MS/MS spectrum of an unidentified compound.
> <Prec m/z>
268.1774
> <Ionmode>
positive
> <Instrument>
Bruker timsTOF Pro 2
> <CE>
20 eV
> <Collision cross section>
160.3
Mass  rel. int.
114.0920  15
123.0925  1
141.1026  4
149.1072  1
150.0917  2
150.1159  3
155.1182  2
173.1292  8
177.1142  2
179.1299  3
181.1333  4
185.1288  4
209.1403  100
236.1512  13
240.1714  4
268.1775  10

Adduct [M+H]+ -> M = 268.1774 - 1.0073 = 267.1701 Da
Mass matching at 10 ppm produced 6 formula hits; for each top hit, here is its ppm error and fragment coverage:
C9H22FN5O3 -2.0 ppm, 14%
C12H21N5O2 +2.2 ppm, 96%
C10H26N3O3P -3.9 ppm, 16%
Taking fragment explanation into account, C12H21N5O2 ranks highest (+2.2 ppm; RDBE 5).
Observed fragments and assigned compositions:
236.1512 C11H18N5O+, loss of methanol (CH4O)
209.1403 C10H17N4O+, loss of C2H5NO
173.1292 C8H17N2O2+, loss of C4H5N3
141.1026 C7H13N2O+, loss of C5H9N3O
114.0920 C6H12NO+, loss of C6H10N4O
Output: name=2-(methoxymethyl)-N-methyl-1-[(1-methyl-1H-1,2,3-triazol-4-yl)methyl]pyrrolidine-2-carboxamide; formula=C12H21N5O2; smiles=CNC(=O)C1(COC)CCCN1Cc1cn(C)nn1
